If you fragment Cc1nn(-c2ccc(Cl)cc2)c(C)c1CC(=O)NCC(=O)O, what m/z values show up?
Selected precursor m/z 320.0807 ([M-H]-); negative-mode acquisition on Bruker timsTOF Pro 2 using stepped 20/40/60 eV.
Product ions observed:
peak_mz	int
74.0238	1.00
176.0269	0.06
219.0697	0.02
245.0494	0.07
320.0804	0.92
Ion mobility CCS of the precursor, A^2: 178.9
